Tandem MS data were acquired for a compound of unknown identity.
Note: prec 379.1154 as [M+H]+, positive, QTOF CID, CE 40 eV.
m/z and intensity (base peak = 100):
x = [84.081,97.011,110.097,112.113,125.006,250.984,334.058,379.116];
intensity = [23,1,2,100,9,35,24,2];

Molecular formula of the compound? C18H22N2O3S2
In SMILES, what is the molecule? CCN1CCCC(NC(=O)c2ccc(S(=O)(=O)c3ccccc3)s2)C1
